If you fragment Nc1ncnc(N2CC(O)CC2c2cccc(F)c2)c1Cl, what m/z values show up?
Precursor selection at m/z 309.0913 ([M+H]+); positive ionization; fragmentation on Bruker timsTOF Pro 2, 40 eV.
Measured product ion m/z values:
187.039	100
158.037	47
145.029	18
143.002	15
130.017	14
147.062	13
123.068	13
129.010	12
